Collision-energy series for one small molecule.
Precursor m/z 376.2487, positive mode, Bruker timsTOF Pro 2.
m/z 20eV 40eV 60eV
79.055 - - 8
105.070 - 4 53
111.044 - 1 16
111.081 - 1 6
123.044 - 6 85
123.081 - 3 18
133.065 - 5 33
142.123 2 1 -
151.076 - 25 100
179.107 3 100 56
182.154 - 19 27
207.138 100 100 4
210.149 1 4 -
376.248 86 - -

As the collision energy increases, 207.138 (C13H19O2+) gives way to 151.076 (C9H11O2+) as the dominant ion.
- Precursor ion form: [M+H]+
- What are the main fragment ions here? 207.138 C13H19O2+; 182.154 C11H20NO+; 179.107 C11H15O2+; 151.076 C9H11O2+; 133.065 C9H9O+; 123.081 C8H11O+; 123.044 C7H7O2+; 111.044 C6H7O2+
- Give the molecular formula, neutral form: C22H33NO4
- SMILES: CCOc1ccc(C(C)(C)C(=O)N2CCC3(CCCOC3)C2)cc1OCC
